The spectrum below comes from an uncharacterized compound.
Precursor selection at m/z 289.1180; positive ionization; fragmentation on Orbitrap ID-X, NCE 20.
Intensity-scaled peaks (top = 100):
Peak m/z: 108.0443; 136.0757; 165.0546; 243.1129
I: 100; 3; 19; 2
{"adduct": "[M+H]+", "neutral_mass": "288.1110", "precursor_ion": "C15H17N2O4+", "formula": "C15H16N2O4", "rdbe": "9", "groups": "carboxylic acid; amide; methoxy; benzene ring", "smiles": "Cc1c[nH]cc1C(=O)NC(C(=O)O)c1ccc(OC)cc1"}
